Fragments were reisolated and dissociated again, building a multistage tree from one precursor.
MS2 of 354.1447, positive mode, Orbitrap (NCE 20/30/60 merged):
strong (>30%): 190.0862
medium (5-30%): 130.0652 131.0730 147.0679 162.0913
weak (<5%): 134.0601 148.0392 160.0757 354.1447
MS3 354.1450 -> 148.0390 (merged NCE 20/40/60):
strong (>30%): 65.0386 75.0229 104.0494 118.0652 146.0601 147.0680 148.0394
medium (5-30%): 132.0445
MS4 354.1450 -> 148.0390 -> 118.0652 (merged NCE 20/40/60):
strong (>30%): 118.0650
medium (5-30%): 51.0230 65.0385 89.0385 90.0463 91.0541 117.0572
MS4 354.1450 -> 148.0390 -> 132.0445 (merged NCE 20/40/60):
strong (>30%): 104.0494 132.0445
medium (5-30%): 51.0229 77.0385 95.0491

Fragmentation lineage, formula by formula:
C19H20N3O4+ -(C11H14N2O2)-> C8H6NO2+ -(O)-> C8H6NO+
How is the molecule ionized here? [M+H]+
What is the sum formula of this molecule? C19H19N3O4
Connectivity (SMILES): COc1cccc(N2CC(NC(=O)c3cccc(C(N)=O)c3)CC2=O)c1
